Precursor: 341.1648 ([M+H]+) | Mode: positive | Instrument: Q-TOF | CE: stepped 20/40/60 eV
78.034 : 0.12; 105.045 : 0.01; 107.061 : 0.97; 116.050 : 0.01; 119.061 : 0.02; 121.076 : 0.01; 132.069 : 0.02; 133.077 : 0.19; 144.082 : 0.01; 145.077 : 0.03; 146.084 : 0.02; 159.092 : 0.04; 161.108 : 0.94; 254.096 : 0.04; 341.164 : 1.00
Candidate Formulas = C13H18F2N8O (+1.1 ppm), C15H24N4O3S (+1.8 ppm), C17H25ClN2O3 (+6.3 ppm); 46 CHNOPSFCl formulas within 10 ppm
Formula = C15H24N4O3S
Smiles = c1cccnc1N1CCC(N(C)S(=O)(=O)N2CCOCC2)CC1
